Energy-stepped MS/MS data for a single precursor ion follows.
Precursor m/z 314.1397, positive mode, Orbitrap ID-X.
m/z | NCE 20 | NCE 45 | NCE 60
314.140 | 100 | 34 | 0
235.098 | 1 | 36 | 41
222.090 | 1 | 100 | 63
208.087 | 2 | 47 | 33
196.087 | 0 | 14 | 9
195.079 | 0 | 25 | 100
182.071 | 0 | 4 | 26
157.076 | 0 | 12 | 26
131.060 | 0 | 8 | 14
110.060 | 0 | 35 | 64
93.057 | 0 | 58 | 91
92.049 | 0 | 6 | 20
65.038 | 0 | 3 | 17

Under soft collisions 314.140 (C19H16N5+) leads; under hard collisions 195.079 (C12H9N3+) leads.
Q: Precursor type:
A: [M+H]+
Q: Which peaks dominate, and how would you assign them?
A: 235.098 C14H11N4+, 222.090 C13H10N4+, 208.087 C13H10N3+, 196.087 C12H10N3+, 195.079 C12H9N3+, 93.057 C6H7N+, 92.049 C6H6N+
Q: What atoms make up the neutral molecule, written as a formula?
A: C19H15N5
Q: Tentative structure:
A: Cc1cc(NCc2ccccn2)n2c(nc3ccccc32)c1C#N
